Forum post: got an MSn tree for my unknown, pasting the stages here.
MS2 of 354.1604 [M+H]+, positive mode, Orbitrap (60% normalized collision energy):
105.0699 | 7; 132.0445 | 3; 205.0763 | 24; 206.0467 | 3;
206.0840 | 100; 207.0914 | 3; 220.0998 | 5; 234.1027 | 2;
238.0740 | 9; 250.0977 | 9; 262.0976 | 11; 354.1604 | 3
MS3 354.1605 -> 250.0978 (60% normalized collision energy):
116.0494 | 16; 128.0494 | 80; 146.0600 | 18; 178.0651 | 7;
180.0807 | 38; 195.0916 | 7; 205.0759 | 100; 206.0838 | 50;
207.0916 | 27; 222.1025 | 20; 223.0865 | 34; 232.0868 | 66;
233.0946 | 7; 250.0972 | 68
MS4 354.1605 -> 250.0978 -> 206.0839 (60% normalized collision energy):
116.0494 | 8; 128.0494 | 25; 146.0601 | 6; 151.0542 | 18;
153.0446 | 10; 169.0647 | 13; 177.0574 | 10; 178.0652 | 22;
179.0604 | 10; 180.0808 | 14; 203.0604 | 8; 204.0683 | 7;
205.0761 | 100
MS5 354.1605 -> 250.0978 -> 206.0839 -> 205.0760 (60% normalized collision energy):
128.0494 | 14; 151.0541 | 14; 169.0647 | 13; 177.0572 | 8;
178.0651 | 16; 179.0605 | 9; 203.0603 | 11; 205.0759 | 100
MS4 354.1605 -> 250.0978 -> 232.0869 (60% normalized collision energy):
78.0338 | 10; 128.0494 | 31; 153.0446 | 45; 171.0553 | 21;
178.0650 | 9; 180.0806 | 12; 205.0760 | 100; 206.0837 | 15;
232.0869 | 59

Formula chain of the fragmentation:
C23H20N3O+ -(C8H8)-> C15H12N3O+ -(CH2NO)-> C14H10N2+ -(H)-> C14H9N2+
C23H20N3O+ -(C8H8)-> C15H12N3O+ -(H2O)-> C15H10N3+
Q: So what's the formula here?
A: C23H19N3O
Q: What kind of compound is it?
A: Quinoline carboxamides
Q: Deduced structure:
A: O=C(NCCc1ccccc1)c1cc(-c2cccnc2)nc2ccccc12
Q: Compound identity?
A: N-(2-phenylethyl)-2-(pyridin-3-yl)quinoline-4-carboxamide
